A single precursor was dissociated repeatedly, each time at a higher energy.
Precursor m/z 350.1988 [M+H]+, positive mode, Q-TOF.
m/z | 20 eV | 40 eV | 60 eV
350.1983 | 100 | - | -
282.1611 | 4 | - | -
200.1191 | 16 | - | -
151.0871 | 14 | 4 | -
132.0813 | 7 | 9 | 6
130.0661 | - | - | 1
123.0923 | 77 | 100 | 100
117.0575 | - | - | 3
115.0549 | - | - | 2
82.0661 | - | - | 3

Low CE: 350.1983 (C20H24N5O+) most intense. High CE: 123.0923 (C7H11N2+) most intense.
Fragments	200.1191 C12H14N3+, 151.0871 C8H11N2O+, 123.0923 C7H11N2+
Formula	C20H23N5O
Smiles	Cc1nn(C)c(C)c1CC(=O)N1CC(n2cccn2)Cc2ccccc21
